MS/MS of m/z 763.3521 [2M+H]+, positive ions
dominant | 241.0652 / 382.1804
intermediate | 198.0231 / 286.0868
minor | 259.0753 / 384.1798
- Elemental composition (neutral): C18H27N3O4S
- What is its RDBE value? 7
- What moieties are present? amide; sulfonamide; benzene ring
- Structural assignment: CC(=O)Nc1ccc(S(=O)(=O)N(C)CC(=O)NC2CCCCCC2)cc1
- Instrument: Bruker timsTOF Pro 2
- Energy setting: stepped 20/40/60 eV
- Collision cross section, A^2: 275.8
